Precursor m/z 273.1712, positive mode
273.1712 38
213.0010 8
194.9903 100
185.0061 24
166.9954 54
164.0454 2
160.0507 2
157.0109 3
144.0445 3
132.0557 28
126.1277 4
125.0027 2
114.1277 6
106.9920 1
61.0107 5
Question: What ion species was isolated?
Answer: [M+H]+
Question: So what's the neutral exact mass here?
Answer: 272.1637
Question: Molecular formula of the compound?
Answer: C15H20N4O
Question: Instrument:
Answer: Orbitrap ID-X
Question: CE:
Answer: NCE 30
